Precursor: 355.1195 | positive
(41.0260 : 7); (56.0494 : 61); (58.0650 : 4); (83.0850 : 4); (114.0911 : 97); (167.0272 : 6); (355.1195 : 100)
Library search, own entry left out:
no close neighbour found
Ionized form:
[M+Na]+
Formula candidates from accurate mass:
C16H20N4O2S (-1.3 ppm), C13H18F2N4O4 (+2.0 ppm), C14H14F2N8 (-2.0 ppm), C11H23F2N2O5P (-3.0 ppm), C11H23F3N4S2 (-4.0 ppm); 30 CHNOPSFCl formulas within 5 ppm
Assigned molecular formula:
C16H20N4O2S
Candidate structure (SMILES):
N(C(=O)CSc1nc(=O)n2cccc(C)c2n1)C1CCCCC1
Instrument:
Orbitrap ID-X, MSn scans merged into one pseudo-MS2
Collision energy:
merged NCE 20/40/45/60
